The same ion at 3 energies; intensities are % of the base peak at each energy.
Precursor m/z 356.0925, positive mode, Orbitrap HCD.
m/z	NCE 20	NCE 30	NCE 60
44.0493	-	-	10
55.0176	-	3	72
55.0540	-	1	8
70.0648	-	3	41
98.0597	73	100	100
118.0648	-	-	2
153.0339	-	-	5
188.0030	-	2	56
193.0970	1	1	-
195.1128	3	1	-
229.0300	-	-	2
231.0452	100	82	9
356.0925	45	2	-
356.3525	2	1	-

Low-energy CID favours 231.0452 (C10H13Cl2N2+), whereas high-energy CID favours 98.0597 (C5H8NO+).
Question: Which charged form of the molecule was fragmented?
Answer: [M+H]+
Question: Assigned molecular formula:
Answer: C16H19Cl2N3O2
Question: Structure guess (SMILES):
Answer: O=C1CCCC(C(=O)N2CCN(c3c(Cl)cccc3Cl)CC2)N1
